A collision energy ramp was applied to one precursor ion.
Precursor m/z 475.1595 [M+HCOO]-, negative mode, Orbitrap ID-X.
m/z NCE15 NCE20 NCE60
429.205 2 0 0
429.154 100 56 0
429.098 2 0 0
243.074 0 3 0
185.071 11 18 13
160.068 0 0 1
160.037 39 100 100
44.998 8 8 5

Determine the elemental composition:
C22H21F3N4O2
Annotation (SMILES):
Cc1ccc(-c2ccc(=O)n(CCCNC(=O)Nc3cccc(C(F)(F)F)c3)n2)cc1
